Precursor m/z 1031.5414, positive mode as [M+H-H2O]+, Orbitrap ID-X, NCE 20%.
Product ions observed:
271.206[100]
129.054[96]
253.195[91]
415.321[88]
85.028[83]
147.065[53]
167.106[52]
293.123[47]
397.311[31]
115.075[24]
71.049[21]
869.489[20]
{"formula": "C51H84O22", "class": "Lipids and lipid-like molecules > Steroids and steroid derivatives > Steroidal glycosides", "np_class": "Terpenoids / Steroids / Furostane steroids", "smiles": "CC(CCC1(O)OC2CC3C4CC=C5CC(OC6OC(CO)C(OC7OC(C)C(O)C(O)C7O)C(O)C6OC6OC(C)C(O)C(O)C6O)CCC5(C)C4CCC3(C)C2C1C)COC1OC(CO)C(O)C(O)C1O", "reported_from": "Tribulus terrestris, Trigonella foenum-graecum and 22 more"}
